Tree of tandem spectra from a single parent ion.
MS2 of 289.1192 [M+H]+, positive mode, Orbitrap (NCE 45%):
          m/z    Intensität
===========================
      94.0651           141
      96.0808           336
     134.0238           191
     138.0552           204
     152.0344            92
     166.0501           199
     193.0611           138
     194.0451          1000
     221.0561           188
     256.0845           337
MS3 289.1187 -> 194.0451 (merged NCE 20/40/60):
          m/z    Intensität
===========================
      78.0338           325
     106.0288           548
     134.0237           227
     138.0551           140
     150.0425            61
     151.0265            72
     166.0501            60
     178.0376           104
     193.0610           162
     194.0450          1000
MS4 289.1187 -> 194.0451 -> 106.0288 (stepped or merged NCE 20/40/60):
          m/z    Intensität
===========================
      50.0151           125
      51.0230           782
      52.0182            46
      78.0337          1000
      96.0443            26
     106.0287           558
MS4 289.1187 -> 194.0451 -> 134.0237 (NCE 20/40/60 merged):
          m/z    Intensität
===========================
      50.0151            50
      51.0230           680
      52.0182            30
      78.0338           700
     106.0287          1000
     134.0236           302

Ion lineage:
C15H17N2O4+ -(C6H9N)-> C9H8NO4+ -(C3H4O3)-> C6H4NO+
C15H17N2O4+ -(C6H9N)-> C9H8NO4+ -(C2H4O2)-> C7H4NO2+
{"formula": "C15H16N2O4", "class": "Organoheterocyclic compounds > Benzodiazepines > 1,4-benzodiazepines", "smiles": "c1c(O)c(OC)cc2c1NC(=O)C1CC(=CC)CN1C2=O", "name": "Oxotomaymycin", "reported_from": "Streptomyces achromogenes"}
